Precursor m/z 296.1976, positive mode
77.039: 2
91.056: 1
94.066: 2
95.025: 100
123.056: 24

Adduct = [M+H]+
Candidate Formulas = C15H25N3O3 (+2.5 ppm), C13H30NO4P (-3.1 ppm), C12H29N3O3S (-8.9 ppm); 14 CHNOPSFCl formulas within 10 ppm
Formula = C15H25N3O3
Smiles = CCOC1CC(O)(CNC(=O)c2cnn(CC)c2)C1(C)C
Instrument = Bruker timsTOF Pro 2
Collision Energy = 60 eV
Ccs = 173.6
